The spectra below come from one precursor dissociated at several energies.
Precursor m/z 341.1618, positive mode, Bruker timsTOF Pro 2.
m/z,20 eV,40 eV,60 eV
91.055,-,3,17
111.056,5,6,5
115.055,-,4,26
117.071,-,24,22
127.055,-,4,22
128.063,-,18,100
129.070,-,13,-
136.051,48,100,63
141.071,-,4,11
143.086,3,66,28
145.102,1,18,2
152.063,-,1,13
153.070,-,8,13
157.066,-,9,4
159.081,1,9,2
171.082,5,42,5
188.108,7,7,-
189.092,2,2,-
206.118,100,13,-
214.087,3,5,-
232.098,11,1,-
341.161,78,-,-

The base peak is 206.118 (C12H16NO2+) when the collision energy is low and 128.063 (C10H8+) when it is high.
What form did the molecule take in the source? [M+H]+. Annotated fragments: 232.098 C13H14NO3+, 206.118 C12H16NO2+, 171.082 C12H11O+, 153.070 C12H9+, 152.063 C12H8+, 145.102 C11H13+, 143.086 C11H11+, 141.071 C11H9+. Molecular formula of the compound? C18H20N4O3. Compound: 2-{1-[(3-methylpyridazin-4-yl)carbamoyl]piperidin-4-yl}benzoic acid. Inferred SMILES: Cc1nnccc1NC(=O)N1CCC(c2ccccc2C(=O)O)CC1.
